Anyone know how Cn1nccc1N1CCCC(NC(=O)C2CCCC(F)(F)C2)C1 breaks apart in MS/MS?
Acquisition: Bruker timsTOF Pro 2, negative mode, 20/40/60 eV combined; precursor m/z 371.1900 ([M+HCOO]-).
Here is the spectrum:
- 179.1302:3 C9H15N4-
- 283.1562:19
- 285.1725:5 C16H21N4O-
- 305.1783:72 C16H22FN4O-
- 325.1841:100 C16H23F2N4O-
